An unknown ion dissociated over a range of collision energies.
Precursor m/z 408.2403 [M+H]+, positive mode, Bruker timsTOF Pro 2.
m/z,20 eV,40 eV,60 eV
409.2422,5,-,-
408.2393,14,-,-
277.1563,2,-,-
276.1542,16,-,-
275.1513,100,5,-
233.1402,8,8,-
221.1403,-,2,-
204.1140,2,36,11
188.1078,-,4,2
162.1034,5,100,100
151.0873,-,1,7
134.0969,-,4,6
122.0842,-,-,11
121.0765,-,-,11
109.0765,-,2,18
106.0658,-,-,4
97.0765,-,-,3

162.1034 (C9H12N3+) becomes the base peak at high energy, while 275.1513 (C14H19N4O2+) holds that role at low energy.
1. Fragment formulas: 275.1513 C14H19N4O2+; 204.1140 C11H14N3O+; 162.1034 C9H12N3+; 122.0842 C7H10N2+; 121.0765 C7H9N2+; 109.0765 C6H9N2+
2. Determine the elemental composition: C23H29N5O2
3. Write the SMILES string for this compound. Cc1nn(CCC#N)c(C)c1CCC(=O)NCCC(=O)N1CCCc2ccccc21
